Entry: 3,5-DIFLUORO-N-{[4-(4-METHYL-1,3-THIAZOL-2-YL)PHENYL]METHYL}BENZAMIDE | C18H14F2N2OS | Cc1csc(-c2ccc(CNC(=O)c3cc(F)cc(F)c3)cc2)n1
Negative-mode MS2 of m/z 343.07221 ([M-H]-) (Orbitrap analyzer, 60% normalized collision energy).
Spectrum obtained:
mass: [70.99543, 73.00770, 93.01389, 113.02013, 157.00978, 174.03729]
y: [5, 6, 82, 100, 3, 6]
